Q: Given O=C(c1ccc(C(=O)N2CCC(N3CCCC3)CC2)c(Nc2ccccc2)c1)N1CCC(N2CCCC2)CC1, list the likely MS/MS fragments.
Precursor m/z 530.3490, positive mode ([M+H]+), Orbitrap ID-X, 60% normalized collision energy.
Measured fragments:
DOMINANT (30-100%) at m/z 110.096 [C7H12N+], 222.055 [C14H8NO2+].
INTERMEDIATE (5-30%) at m/z 72.080 [C4H10N+], 84.080 [C5H10N+], 124.112 [C8H14N+], 155.154 [C9H19N2+], 194.060 [C13H8NO+].
MINOR (0-5%) at m/z 153.138 [C9H17N2+].
